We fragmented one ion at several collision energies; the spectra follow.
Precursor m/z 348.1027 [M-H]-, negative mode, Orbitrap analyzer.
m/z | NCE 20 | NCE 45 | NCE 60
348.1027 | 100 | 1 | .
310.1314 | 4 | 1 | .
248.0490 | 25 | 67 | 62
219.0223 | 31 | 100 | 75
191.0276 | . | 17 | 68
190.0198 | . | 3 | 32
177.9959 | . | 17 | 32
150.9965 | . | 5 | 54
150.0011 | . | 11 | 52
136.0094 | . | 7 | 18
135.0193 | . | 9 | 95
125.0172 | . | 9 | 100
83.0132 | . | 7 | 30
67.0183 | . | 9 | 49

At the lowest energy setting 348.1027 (C16H18N3O4S-) is the base peak; at the highest, 125.0172 (C5H5N2S-) is.
Which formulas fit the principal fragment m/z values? 248.0490 C11H10N3O2S-, 219.0223 C10H7N2O2S-, 191.0276 C9H7N2OS-, 177.9959 C8H4NO2S-, 150.9965 C6H3N2OS-, 150.0011 C7H4NOS-, 136.0094 C6H4N2S-, 125.0172 C5H5N2S-
Based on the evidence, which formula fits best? C16H19N3O4S
Translate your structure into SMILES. CC(C)(C)OC(=O)N1CCc2nc(NC(=O)c3ccoc3)sc2C1
